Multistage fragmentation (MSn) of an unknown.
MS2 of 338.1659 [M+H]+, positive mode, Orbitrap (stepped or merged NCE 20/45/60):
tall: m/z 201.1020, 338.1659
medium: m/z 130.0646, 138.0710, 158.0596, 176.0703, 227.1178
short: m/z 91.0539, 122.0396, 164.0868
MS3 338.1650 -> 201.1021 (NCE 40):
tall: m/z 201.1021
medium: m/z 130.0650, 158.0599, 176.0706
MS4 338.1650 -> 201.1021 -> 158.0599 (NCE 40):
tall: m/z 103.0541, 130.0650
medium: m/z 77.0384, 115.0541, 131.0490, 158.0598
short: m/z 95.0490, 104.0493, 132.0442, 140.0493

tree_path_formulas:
C20H21FN3O+ -(C8H8FN)-> C12H13N2O+ -(C2H5N)-> C10H8NO+
Q: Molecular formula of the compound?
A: C20H20FN3O
Q: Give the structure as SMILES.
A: Cc1cc(N2CCN(c3ccc(F)cc3)CC2)nc2cc(O)ccc12
